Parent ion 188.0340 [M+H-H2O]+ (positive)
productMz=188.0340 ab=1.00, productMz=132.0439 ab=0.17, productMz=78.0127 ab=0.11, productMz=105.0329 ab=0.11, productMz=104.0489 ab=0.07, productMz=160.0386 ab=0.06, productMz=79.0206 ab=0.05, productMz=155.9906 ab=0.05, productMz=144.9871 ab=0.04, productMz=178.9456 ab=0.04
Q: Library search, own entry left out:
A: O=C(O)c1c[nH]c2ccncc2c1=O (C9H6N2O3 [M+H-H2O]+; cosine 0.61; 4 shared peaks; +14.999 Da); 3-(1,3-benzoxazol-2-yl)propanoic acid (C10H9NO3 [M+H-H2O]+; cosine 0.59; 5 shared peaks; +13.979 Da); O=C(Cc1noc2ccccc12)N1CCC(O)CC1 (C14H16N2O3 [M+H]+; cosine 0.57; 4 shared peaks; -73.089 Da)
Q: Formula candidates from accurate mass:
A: C8H9F2NOS (0.0 ppm), C10H7NO4 (-1.1 ppm), C5H8ClN5O2 (+3.1 ppm)
Q: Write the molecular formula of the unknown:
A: C10H7NO4
Q: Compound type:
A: Organoheterocyclic compounds > Pyridines and derivatives
Q: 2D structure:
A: O=C(O)c1ccc(-c2ccco2)[nH]c1=O
Q: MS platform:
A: Orbitrap ID-X
Q: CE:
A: NCE 20%
